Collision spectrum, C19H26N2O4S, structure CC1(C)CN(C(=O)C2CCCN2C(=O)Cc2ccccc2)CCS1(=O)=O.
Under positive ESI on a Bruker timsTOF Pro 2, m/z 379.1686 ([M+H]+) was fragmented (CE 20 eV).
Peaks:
strong (>30%): 188.107 [C12H14NO+] 216.102 [C13H14NO2+]
medium (5-30%): 70.065 [C4H8N+]
weak (<5%): 379.168 [C19H27N2O4S+]
